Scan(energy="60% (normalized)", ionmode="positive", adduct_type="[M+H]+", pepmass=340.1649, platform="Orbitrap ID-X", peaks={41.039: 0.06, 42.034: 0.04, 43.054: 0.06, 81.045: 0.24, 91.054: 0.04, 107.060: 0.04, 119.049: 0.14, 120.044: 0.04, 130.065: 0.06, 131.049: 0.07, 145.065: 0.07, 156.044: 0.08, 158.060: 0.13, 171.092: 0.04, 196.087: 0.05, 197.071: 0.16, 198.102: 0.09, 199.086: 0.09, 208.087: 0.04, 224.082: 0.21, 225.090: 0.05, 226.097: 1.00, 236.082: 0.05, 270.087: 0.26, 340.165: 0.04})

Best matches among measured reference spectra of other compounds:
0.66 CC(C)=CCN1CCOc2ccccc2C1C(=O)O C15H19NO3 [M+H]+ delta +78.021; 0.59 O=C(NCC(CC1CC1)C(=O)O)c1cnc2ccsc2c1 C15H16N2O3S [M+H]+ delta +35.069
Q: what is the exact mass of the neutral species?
339.1583
Candidate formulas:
C11H25N5O5S (0.0 ppm), C7H21F4N9S (-0.2 ppm), C11H22F5N3O3 (-1.5 ppm), C19H21N3O3 (-2.0 ppm); 23 CHNOPSFCl formulas within 5 ppm
Formula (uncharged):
C19H21N3O3
What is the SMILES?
Cc1cc(-c2ccc(OCCC(C)C)cc2)nc2cc(C(=O)O)nn12
